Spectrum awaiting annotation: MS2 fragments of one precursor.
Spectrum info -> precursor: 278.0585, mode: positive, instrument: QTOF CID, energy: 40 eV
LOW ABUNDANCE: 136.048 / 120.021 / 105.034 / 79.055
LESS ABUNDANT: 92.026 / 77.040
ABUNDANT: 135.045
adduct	[M+H]+
formula	C14H12ClNO3
smiles	COc1ccccc1C(=O)Nc1ccc(O)c(Cl)c1
